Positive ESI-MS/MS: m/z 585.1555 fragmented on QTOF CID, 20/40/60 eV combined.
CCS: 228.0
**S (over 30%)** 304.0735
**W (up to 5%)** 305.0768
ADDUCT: [2M+Na]+
FORMULA: C12H15N3O3S
PRECURSOR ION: C24H30N6NaO6S2+
